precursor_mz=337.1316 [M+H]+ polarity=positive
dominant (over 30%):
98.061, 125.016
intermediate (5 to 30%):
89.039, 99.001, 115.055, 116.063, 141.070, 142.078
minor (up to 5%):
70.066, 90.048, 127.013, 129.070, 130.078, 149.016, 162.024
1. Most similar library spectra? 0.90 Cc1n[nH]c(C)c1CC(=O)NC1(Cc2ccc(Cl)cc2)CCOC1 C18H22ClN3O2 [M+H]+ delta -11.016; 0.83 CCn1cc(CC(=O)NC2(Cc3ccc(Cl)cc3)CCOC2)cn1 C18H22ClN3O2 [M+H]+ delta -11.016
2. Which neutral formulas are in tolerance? C17H21ClN2O3 (+0.8 ppm), C16H13FN8 (-1.2 ppm), C15H17FN4O4 (+2.8 ppm), C12H17N8O2P (+9.3 ppm); 63 CHNOPSFCl formulas within 10 ppm
3. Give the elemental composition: C17H21ClN2O3
4. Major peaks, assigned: 125.016 C7H6Cl+; 116.063 C9H8+; 98.061 C5H8NO+
5. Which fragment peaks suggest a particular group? 125.016 = chlorobenzyl; 70.066 = pyrrolinium (proline/pyrrolidine immonium)
6. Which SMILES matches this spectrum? CN1C(=O)CCC1C(=O)NC1(Cc2ccc(Cl)cc2)CCOC1
7. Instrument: Bruker timsTOF Pro 2
8. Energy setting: 60 eV
9. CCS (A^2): 171.1
